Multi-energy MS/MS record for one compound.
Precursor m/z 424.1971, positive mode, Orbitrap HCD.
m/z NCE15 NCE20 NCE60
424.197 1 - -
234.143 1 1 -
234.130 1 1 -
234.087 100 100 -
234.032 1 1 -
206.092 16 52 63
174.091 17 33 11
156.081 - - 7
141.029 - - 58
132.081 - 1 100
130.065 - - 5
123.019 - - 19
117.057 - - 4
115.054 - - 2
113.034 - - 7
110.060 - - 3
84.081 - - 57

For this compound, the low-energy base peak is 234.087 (C11H12N3O3+) and the high-energy base peak is 132.081 (C9H10N+).
1. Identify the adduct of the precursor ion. [M+H]+
2. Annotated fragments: 234.087 C11H12N3O3+, 206.092 C10H12N3O2+, 174.091 C11H12NO+, 132.081 C9H10N+, 123.019 C5H3N2O2+, 84.081 C5H10N+
3. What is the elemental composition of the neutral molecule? C22H25N5O4
4. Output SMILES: CC(=O)N1CCC(NC(=O)C2CCCCN2C(=O)c2ccc(=O)[nH]n2)c2ccccc21
